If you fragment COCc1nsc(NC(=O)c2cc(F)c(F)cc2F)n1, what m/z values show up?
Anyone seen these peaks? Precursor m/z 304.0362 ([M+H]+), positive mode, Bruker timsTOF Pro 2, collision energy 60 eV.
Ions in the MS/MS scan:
71.990 11
81.013 17
87.985 2
119.010 4
131.011 95
158.022 4
159.006 100
162.983 3
Ion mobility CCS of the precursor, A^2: 157.2
